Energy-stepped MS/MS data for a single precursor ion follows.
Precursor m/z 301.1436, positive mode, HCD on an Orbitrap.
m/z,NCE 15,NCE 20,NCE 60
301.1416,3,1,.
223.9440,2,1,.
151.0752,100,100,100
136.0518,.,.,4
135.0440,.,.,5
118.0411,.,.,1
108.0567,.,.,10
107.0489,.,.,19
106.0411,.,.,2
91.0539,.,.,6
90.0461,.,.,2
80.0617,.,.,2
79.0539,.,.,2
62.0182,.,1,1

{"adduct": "[M+H]+", "fragments": "151.0752 C9H11O2+, 108.0567 C7H8O+, 107.0489 C7H7O+", "formula": "C18H20O4", "smiles": "COc1ccc(C(=O)CCc2ccc(OC)c(OC)c2)cc1"}
